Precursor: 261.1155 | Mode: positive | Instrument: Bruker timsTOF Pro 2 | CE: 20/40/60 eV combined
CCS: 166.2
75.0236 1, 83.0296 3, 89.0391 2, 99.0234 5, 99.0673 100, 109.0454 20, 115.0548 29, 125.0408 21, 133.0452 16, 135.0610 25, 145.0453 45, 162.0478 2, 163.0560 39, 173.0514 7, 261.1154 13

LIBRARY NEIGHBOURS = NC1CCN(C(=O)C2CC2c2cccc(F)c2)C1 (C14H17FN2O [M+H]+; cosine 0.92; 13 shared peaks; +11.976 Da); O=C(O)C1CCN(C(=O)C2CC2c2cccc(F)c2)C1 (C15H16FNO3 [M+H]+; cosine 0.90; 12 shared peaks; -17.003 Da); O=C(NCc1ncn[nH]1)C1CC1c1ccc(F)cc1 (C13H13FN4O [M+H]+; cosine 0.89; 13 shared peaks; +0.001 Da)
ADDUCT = [M+H]+
CANDIDATE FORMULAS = C5H15ClF2N8 (+2.3 ppm), C13H13FN4O (+3.4 ppm), C14H22Cl2 (-6.3 ppm); 19 CHNOPSFCl formulas within 10 ppm
FORMULA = C13H13FN4O
FRAGMENTS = 163.0560 C10H8FO+; 145.0453 C10H6F+; 99.0673 C3H7N4+
SMILES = Cn1cnnc1NC(=O)C1CC1c1ccc(F)cc1
